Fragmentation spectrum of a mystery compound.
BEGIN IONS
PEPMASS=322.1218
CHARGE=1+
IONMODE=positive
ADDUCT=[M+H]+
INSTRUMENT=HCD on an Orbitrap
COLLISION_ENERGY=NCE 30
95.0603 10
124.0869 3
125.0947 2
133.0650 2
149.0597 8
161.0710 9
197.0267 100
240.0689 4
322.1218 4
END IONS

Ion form [M+H]+; neutral M computed as 322.1218 - 1.0073 = 321.1145.
28 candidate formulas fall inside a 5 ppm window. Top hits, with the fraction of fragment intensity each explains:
C15H19N3O3S -0.6 ppm, 100%
C13H13F2N7O -1.4 ppm, 94%
C9H20N7O2PS +2.6 ppm, 100%
Equal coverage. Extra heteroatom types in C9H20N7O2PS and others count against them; C15H19N3O3S stands (-0.6 ppm, RDBE 8).
With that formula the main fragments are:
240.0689 C11H14NO3S+, loss of C4H6N2
197.0267 C9H9O3S+, loss of C6H11N3
124.0869 C6H10N3+, loss of C9H10O3S
95.0603 C5H7N2+, loss of C10H13NO3S
All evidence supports C15H19N3O3S with the connectivity CC1Cc2cc(S(=O)(=O)N(C)Cc3cnn(C)c3)ccc2O1.
